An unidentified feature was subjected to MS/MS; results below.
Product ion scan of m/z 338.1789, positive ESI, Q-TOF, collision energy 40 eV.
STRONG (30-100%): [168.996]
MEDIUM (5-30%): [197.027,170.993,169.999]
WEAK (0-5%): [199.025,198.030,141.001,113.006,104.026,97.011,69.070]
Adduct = [M+H]+
Neutral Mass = 337.1712
Precursor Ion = C18H28NO3S+
Fragments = 197.027 C9H9O3S+, 168.996 C7H5O3S+, 69.070 C5H9+
Formula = C18H27NO3S
Rdbe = 6
Groups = amide, sulfone, benzene ring
Smiles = CCS(=O)(=O)c1ccccc1C(=O)N(C)C(C)C1CCCCC1
